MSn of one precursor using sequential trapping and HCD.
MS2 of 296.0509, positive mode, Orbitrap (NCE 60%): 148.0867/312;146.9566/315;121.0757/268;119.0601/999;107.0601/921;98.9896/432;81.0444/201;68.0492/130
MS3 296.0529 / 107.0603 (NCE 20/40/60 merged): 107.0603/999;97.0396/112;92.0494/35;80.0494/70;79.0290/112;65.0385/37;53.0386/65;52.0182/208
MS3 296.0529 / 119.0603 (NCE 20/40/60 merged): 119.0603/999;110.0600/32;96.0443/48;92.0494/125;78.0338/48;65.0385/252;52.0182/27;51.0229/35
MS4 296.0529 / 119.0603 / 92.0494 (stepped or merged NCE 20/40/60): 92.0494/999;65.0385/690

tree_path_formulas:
C12H14N3O2S2+, minus C6H7NO2S2 gives C6H7N2+
C12H14N3O2S2+, minus C5H7NO2S2 gives C7H7N2+, minus CHN gives C6H6N+
Q: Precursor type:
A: [M+H]+
Q: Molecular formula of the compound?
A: C12H13N3O2S2
Q: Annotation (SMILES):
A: O=S(=O)(c1cccs1)N1CCC(c2cnccn2)C1
